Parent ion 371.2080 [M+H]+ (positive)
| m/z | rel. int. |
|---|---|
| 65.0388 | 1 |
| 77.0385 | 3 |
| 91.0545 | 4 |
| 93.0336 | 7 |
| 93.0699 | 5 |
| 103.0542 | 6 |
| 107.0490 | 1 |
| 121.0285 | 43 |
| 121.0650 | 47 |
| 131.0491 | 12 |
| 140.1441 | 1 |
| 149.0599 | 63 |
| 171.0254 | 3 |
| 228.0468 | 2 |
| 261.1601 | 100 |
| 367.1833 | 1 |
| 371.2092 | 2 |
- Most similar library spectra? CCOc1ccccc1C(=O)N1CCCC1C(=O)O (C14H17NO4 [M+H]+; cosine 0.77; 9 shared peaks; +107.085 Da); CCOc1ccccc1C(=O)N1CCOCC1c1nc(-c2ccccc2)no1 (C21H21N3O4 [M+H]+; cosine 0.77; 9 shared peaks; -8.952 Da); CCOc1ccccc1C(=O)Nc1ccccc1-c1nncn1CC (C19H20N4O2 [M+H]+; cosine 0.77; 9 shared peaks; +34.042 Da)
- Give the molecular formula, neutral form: C20H26N4O3
- Give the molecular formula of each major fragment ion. 261.1601 C15H21N2O2+; 149.0599 C9H9O2+; 121.0650 C8H9O+
- Which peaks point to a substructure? 77.0385 = phenyl
- Structure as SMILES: CCOc1ccccc1C(=O)N1CCN(C(C)c2nc(C3CC3)no2)CC1
- Name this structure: 1-[1-(3-cyclopropyl-1,2,4-oxadiazol-5-yl)ethyl]-4-(2-ethoxybenzoyl)piperazine
- MS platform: Bruker timsTOF Pro 2
- Which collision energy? stepped 20/40/60 eV
- Collision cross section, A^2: 192.3
